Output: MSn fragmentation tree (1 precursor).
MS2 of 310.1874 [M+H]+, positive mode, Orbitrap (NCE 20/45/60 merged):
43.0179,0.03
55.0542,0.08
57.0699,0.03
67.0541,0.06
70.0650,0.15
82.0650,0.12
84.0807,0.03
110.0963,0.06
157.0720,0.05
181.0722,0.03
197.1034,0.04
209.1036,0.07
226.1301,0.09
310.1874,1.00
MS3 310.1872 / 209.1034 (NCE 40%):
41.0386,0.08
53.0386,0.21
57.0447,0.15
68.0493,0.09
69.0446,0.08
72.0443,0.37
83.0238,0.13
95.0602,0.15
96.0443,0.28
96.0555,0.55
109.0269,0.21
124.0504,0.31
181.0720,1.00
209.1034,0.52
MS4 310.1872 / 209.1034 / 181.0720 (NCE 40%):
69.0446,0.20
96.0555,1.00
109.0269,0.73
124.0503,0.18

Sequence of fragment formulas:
C14H24N5O3+, minus C5H11NO gives C9H13N4O2+, minus C2H4 gives C7H9N4O2+
Q: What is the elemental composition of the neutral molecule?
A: C14H23N5O3
Q: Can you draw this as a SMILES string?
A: COc1nc(NC2CCN(C3CCOCC3)C2)nc(OC)n1
Q: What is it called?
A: 4,6-dimethoxy-N-[1-(oxan-4-yl)pyrrolidin-3-yl]-1,3,5-triazin-2-amine
